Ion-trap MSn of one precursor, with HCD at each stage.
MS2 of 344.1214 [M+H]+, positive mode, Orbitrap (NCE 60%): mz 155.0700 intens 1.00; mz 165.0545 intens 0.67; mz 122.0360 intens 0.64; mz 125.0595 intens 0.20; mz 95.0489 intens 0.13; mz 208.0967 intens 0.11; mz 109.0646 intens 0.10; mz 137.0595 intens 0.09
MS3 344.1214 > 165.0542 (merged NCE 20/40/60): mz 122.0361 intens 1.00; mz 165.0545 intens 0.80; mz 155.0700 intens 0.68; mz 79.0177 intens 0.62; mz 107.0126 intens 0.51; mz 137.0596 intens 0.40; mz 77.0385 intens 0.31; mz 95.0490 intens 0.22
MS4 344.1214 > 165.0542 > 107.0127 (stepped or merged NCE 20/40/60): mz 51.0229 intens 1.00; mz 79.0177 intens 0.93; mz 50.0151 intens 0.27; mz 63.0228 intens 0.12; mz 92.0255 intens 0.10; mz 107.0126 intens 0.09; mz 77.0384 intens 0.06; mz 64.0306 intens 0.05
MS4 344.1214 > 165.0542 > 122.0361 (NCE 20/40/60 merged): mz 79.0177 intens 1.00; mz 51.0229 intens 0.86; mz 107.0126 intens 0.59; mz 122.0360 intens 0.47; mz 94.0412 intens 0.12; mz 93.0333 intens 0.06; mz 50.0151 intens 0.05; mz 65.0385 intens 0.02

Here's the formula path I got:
C15H17F3N3O3+ -(C6H8F3N3)-> C9H9O3+ -(C3H6O)-> C6H3O2+
C15H17F3N3O3+ -(C6H8F3N3)-> C9H9O3+ -(C2H3O)-> C7H6O2+
1. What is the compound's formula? C15H16F3N3O3
2. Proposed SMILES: COc1cc(OC)cc(C(=O)NCCn2ccc(C(F)(F)F)n2)c1
